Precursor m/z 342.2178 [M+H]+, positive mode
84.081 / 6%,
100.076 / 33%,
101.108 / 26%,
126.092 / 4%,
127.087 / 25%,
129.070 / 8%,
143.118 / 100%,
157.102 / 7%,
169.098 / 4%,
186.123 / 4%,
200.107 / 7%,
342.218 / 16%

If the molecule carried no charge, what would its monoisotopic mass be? 341.2103. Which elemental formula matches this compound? C20H27N3O2. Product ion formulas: 143.118 C7H15N2O+; 101.108 C5H13N2+; 100.076 C5H10NO+. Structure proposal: CC(=O)N1CCCN(C(=O)NCC2CC23CCc2ccccc23)CC1. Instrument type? Bruker timsTOF Pro 2. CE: 20/40/60 eV combined. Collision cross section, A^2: 173.9.
